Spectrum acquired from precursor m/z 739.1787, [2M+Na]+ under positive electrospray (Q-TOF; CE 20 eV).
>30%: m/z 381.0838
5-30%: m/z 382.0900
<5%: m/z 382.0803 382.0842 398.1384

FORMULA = C16H14F4N2O3
